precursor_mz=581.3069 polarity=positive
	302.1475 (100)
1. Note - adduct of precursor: [2M+Na]+
2. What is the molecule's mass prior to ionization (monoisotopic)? 279.1583
3. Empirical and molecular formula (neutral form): C14H21N3O3
4. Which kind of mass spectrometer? Bruker timsTOF Pro 2
5. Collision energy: 40 eV
6. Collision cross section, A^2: 250.4
